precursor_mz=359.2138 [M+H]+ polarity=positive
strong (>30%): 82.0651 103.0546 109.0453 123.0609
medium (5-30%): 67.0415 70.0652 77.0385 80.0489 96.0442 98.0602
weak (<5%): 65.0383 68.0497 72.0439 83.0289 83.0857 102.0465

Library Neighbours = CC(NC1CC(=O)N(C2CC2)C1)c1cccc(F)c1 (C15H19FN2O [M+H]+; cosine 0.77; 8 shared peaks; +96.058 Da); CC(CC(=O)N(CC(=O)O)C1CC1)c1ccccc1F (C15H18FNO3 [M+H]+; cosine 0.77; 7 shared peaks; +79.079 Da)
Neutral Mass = 358.2057
Formula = C21H27FN2O2
Diagnostic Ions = 109.0453 = fluorobenzyl; 77.0385 = phenyl; 70.0652 = pyrrolinium (proline/pyrrolidine immonium)
Rdbe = 9
Smiles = C1C2C(CN1C(=O)C1CC1CCC)C2NC(=O)CCc1ccccc1F
Instrument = Bruker timsTOF Pro 2
Collision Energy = 60 eV
Ccs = 197.8
